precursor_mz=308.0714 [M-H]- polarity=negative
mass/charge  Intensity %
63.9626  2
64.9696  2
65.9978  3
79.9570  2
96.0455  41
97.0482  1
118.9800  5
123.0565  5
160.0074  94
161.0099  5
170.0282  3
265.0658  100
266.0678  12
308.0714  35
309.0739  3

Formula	C13H15N3O4S
Precursor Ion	C13H14N3O4S-
Fragments	265.0658 C12H13N2O3S-; 170.0282 C7H8NO2S-; 160.0074 C5H6NO3S-; 96.0455 C5H6NO-
Neutral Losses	CHNO (isocyanic acid) to 265.0658
Groups	amide, sulfonamide, benzene ring
Smiles	Cc1noc(C)c1S(=O)(=O)NC(C(N)=O)c1ccccc1
Name	2-(3,5-dimethyl-1,2-oxazole-4-sulfonamido)-2-phenylacetamide
Instrument	Bruker timsTOF Pro 2
Collision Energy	20/40/60 eV combined
Ccs	163.7
